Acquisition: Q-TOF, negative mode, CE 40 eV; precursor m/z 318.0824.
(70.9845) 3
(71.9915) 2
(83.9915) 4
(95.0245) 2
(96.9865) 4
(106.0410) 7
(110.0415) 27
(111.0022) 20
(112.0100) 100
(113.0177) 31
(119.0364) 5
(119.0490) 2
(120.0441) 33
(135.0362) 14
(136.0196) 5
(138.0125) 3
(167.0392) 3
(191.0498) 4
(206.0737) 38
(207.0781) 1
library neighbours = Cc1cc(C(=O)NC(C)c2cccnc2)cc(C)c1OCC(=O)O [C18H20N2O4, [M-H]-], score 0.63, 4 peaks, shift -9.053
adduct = [M-H]-
candidate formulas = C14H14FN5OS (-2.0 ppm), C19H14ClN3 (+6.4 ppm), C10H18N5O3PS (+9.0 ppm), C13H15F2NO6 (+9.2 ppm); 57 CHNOPSFCl formulas within 10 ppm
formula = C14H14FN5OS
smiles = Cc1cn2nc(N(C)CC(=O)Nc3cccc(F)c3)sc2n1
name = N-(3-fluorophenyl)-2-[methyl({6-methylimidazo[2,1-b][1,3,4]thiadiazol-2-yl})amino]acetamide
